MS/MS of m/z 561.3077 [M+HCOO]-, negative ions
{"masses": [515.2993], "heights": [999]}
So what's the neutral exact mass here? 516.3087
Which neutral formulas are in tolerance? C30H44O7 (+1.5 ppm), C28H46F2O4S (+2.0 ppm), C22H48N2O9S (+2.8 ppm), C28H47ClF2N2S (-4.2 ppm), C21H43F3N6O3S (+4.9 ppm); 78 CHNOPSFCl formulas within 5 ppm
What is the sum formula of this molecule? C30H44O7
NP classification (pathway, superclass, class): Terpenoids; Triterpenoids; Lanostane, Tirucallane and Euphane triterpenoids
Annotated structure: C1CC(=O)C(C)(C)C2CC(O)C3=C(C(=O)CC4(C)C(C(C)CC(=O)CC(C)C(=O)O)CC(O)C34C)C12C
What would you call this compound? Ganoderic acid A
Best-known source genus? Ganoderma
Instrument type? Orbitrap ID-X
Which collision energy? NCE 20
